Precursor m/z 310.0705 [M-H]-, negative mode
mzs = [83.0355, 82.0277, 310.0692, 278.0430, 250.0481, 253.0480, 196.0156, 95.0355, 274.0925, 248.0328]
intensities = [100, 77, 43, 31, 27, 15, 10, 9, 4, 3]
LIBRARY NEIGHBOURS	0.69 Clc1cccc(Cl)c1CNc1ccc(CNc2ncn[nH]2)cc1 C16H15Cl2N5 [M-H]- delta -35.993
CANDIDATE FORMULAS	C11H22NO3PS2 (-0.3 ppm), C12H22ClNO2S2 (-0.9 ppm), C12H14ClN5O3 (-2.4 ppm), C10H18NO8P (+2.5 ppm), C12H17Cl2F2N3 (+3.3 ppm); 30 CHNOPSFCl formulas within 5 ppm
FORMULA	C12H14ClN5O3
NEUTRAL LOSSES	CH4O (methanol) to 278.0430; ClH (hydrogen chloride) to 274.0925
NAME	2-{2-chloro-6-methoxy-4-[(1H-1,2,4-triazol-3-ylamino)methyl]phenoxy}acetamide
SMILES	COc1cc(CNc2ncn[nH]2)cc(Cl)c1OCC(N)=O
INSTRUMENT	Orbitrap ID-X
COLLISION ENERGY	stepped or merged NCE 15/20/30/60
